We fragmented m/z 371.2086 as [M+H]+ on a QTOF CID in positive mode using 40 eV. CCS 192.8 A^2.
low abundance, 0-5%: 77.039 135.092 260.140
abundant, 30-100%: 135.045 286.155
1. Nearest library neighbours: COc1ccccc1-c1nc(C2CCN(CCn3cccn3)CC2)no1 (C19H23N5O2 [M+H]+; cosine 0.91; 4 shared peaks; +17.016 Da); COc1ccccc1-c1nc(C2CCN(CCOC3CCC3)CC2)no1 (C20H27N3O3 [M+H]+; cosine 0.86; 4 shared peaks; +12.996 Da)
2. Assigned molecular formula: C20H26N4O3
3. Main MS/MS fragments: 286.155 C16H20N3O2+
4. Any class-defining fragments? 77.039 = phenyl
5. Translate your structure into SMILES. COc1ccccc1-c1nc(C2CCN(C(C)C(=O)NC3CC3)CC2)no1
